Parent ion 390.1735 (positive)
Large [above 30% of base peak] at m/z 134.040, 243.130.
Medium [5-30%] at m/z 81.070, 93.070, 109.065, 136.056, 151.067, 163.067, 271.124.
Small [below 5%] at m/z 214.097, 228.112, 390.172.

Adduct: [M+H]+
Formula: C22H20FN5O
Fragments: 271.124 C16H16FN2O+, 243.130 C15H16FN2+, 163.067 C9H8FN2+, 151.067 C8H8FN2+, 136.056 C8H7FN+, 134.040 C8H5FN+, 93.070 C7H9+, 81.070 C6H9+
Smiles: N#Cc1ccc(F)cc1CN1CC2CCCC2(c2nc(-c3cccnc3)no2)C1
Instrument: Bruker timsTOF Pro 2
Collision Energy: 40 eV
Ccs: 191.1
